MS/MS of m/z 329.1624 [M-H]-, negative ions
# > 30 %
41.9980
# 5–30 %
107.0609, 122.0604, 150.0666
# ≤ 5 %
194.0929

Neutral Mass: 330.1692
Formula: C17H22N4O3
Fragments: 150.0666 C7H8N3O-; 107.0609 C6H7N2-; 41.9980 CNO-
Diagnostic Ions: 41.9980 = cyanate
Smiles: Cc1cc(C)c(CNC(=O)c2n[nH]c3c2CC(C)OC3C)c(=O)[nH]1
Instrument: Orbitrap ID-X
Collision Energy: 60% (normalized)
